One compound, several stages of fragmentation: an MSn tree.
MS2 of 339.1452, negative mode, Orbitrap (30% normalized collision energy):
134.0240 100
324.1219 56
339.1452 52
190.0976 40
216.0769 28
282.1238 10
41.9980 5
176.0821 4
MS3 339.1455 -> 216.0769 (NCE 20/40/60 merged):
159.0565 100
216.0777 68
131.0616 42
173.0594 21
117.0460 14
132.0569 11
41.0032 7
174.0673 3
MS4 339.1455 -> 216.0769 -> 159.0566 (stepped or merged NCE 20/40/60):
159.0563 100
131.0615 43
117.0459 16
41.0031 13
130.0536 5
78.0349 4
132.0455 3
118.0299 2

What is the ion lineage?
C18H19N4O3- -(C7H9NO)-> C11H10N3O2- -(C2H3NO)-> C9H7N2O-
- By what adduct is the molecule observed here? [M-H]-
- What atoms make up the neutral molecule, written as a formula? C18H20N4O3
- What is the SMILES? COc1ccc(NC(=O)Cn2c(C)cc(-c3nnc(C)o3)c2C)cc1
- Record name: 2-[2,5-dimethyl-3-(5-methyl-1,3,4-oxadiazol-2-yl)-1H-pyrrol-1-yl]-N-(4-methoxyphenyl)acetamide
